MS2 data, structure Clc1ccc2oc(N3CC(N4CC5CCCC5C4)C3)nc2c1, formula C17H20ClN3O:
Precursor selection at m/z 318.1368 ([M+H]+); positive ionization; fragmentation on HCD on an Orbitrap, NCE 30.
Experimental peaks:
# s > 30 %
124.1118 [C8H14N+]
# m 5–30 %
138.1275 [C9H16N+]; 150.1275 [C10H16N+]; 181.0162 [C8H6ClN2O+]; 207.0319 [C10H8ClN2O+]; 318.1364 [C17H21ClN3O+]
# w ≤ 5 %
136.1119 [C9H14N+]; 209.0476 [C10H10ClN2O+]
